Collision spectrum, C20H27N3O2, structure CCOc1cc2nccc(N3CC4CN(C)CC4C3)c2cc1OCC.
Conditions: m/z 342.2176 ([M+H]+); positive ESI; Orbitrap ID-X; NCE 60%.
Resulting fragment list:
mz:58.0648, height:154; mz:161.0467, height:63; mz:162.0546, height:999; mz:174.0548, height:396; mz:189.0656, height:84; mz:190.0860, height:448; mz:201.0656, height:59; mz:215.0814, height:80; mz:218.1175, height:124; mz:229.0972, height:61; mz:244.1081, height:57; mz:298.1555, height:72
